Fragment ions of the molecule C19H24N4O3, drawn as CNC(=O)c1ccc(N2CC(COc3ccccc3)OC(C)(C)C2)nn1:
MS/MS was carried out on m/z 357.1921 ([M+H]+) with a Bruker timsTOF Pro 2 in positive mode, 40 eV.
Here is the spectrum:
165.0773	100	C7H9N4O+
249.1352	69	C12H17N4O2+
263.1509	55	C13H19N4O2+
133.0658	51	C9H9O+
105.0704	47	C8H9+
191.0936	41	C9H11N4O+
231.1246	40	C12H15N4O+
205.1090	40	C10H13N4O+
220.1321	37	C13H18NO2+
162.1026	36	C9H12N3+
357.1928	33	C19H25N4O3+
247.1562	33	C13H19N4O+
219.1246	24	C11H15N4O+
148.0876	22	C8H10N3+
107.0492	22	C7H7O+
207.1248	18	C10H15N4O+
Ion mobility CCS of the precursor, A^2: 186.8
